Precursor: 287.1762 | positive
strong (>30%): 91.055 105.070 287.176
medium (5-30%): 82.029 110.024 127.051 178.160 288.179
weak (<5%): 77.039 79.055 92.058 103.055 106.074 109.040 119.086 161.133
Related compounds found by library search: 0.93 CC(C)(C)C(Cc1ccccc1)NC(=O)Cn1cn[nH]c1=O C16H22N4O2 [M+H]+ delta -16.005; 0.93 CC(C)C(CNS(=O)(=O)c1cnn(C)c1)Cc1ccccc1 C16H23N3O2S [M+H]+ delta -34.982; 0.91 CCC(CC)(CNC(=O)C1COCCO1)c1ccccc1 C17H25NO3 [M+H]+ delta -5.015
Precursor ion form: [M+H]+
Calc. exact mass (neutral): 286.1681
Give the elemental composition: C17H22N2O2
Fragment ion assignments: 110.024 C5H4NO2+; 105.070 C8H9+; 91.055 C7H7+
Which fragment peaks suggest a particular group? 91.055 = benzyl/tropylium, 77.039 = phenyl
What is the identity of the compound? N-(2-benzyl-3-methylbutyl)-2-(1,2-oxazol-3-yl)acetamide
Structure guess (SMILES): CC(C)C(CNC(=O)Cc1ccon1)Cc1ccccc1
Which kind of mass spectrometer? Bruker timsTOF Pro 2
Energy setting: stepped 20/40/60 eV
Collision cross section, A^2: 165.6
